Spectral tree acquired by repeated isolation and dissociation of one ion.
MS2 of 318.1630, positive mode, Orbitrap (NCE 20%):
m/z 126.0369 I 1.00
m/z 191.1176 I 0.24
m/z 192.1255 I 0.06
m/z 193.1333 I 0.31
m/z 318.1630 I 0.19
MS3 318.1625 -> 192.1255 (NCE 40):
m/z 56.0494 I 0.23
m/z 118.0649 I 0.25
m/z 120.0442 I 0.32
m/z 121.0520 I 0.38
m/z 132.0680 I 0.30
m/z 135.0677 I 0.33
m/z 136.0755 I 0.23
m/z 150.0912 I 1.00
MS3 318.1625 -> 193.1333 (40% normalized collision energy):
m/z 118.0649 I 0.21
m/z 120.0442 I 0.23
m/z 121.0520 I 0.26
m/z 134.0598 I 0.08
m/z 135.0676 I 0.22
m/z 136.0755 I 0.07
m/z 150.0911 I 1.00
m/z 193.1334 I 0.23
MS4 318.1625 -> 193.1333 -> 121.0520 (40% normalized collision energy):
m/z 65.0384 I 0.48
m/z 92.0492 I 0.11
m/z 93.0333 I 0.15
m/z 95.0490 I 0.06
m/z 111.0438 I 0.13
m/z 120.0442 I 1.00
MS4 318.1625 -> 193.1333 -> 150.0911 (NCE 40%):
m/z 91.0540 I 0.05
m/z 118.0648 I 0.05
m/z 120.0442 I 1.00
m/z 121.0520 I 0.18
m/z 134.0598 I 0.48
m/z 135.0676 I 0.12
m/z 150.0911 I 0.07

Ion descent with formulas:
C17H24N3OS+ -(C6H8NS)-> C11H16N2O+
C17H24N3OS+ -(C6H7NS)-> C11H17N2O+ -(C4H10N)-> C7H7NO+
C17H24N3OS+ -(C6H7NS)-> C11H17N2O+ -(C2H5N)-> C9H12NO+
ADDUCT: [M+H]+
FORMULA: C17H23N3OS
SMILES: COc1ccccc1N1CCN(Cc2sc(C)nc2C)CC1
